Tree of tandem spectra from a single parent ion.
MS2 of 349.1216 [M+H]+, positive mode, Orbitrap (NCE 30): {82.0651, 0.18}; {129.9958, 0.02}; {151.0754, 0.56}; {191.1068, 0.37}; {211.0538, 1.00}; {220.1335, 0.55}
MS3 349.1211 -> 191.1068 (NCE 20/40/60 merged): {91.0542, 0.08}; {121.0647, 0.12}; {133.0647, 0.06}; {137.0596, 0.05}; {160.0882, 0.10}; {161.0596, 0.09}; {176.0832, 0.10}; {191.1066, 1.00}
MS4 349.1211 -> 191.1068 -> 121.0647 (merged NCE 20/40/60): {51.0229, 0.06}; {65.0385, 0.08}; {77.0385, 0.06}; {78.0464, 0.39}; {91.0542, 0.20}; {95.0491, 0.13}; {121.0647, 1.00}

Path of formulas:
C17H21N2O4S+ -(C5H6N2O2S)-> C12H15O2+ -(C4H6O)-> C8H9O+
1. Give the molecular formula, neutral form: C17H20N2O4S
2. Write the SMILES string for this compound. COc1ccc(C2CCCN2Cc2nc(C(=O)O)cs2)c(OC)c1
